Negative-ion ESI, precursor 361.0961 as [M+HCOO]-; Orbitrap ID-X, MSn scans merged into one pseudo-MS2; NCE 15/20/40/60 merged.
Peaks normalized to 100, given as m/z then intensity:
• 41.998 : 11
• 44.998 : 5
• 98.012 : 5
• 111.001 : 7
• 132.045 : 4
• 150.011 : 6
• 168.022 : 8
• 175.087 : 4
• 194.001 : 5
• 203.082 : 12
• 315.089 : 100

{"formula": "C17H17ClN2O2", "smiles": "CC(NC(=O)CNC(=O)c1cccc(Cl)c1)c1ccccc1"}
